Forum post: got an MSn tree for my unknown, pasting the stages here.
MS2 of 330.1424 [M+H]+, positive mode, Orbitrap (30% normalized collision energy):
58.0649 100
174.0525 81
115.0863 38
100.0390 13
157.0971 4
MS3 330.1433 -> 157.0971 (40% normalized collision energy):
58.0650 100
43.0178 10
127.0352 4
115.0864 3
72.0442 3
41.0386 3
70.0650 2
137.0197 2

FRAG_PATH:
C15H19F3N3O2+ -(C8H6F3N)-> C7H13N2O2+
1. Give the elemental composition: C15H18F3N3O2
2. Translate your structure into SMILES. NC(CC(=O)NCC(=O)NC1CC1)Cc1cc(F)c(F)cc1F
